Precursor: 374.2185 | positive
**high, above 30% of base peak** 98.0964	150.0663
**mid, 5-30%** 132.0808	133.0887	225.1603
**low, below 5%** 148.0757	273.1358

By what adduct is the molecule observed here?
[M+H]+
Formula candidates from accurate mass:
C19H27N5O3 (-0.4 ppm), C19H35NO2S2 (+0.8 ppm), C14H30F3N5OS (-2.9 ppm), C14H27F4N5O2 (+3.0 ppm), C18H31NO7 (+3.1 ppm); 23 CHNOPSFCl formulas within 5 ppm
Give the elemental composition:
C19H27N5O3
Report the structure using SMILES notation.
C1CCOC1CNC(=O)N1CCC(COc2ccc3nc(C)cn3n2)CC1
MS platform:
Orbitrap ID-X
Energy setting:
30% (normalized)
